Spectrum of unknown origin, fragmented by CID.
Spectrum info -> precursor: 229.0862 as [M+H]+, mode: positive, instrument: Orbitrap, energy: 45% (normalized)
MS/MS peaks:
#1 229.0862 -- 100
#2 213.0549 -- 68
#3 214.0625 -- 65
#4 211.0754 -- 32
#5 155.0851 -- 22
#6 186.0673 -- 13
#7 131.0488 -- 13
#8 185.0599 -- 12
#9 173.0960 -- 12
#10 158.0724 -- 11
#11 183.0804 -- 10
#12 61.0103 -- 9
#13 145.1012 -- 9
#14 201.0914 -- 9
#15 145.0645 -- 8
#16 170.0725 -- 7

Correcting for [M+H]+, the parent compound comes out at 229.0862 - 1.0073 = 228.0789 Da.
11 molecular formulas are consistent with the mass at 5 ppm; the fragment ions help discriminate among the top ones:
C6H14ClFN4O2 0.0 ppm, 75%
C5H14FN4O3P +0.7 ppm, 94%
C14H12O3 +1.2 ppm, 97%
C7H12N6OS -1.8 ppm, 65%
C7H18ClN2O2P -2.3 ppm, 71%
Result: C14H12O3 (+1.2 ppm, RDBE 9). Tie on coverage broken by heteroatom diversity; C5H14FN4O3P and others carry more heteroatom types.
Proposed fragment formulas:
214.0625 C13H10O3+, loss of a methyl radical (CH3)
213.0549 C13H9O3+, loss of CH4
211.0754 C14H11O2+, loss of water (H2O)
186.0673 C12H10O2+, loss of C2H3O
155.0851 C12H11+, loss of C2H2O3
Pieces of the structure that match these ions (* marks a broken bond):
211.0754 *c1cc2oc(=O)ccc2cc1C=CC(*)(C)C
Predicted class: Phenylpropanoids and polyketides / Coumarins and derivatives
Taxa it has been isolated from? Citrus maxima, Zanthoxylum ailanthoides, Pleiospermium alatum, Clausena excavata, among others
It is Xanthyletin, C14H12O3; SMILES string CC1(C)C=Cc2cc3ccc(=O)oc3cc2O1.
